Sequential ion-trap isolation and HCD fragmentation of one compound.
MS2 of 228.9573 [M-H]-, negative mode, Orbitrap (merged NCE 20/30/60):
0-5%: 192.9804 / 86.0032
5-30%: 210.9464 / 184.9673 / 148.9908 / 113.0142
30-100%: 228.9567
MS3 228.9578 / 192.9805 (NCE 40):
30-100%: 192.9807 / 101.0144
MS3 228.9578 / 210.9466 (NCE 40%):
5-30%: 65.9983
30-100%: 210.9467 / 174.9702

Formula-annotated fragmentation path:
C8H3Cl2N2O2-, minus ClH gives C8H2ClN2O2-
C8H3Cl2N2O2-, minus H2O gives C8HCl2N2O-
1. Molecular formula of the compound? C8H4Cl2N2O2
2. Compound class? Organoheterocyclic compounds > Indoles and derivatives > Hydroxyindoles
3. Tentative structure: O=Nc1c(O)[nH]c2c(Cl)c(Cl)ccc12
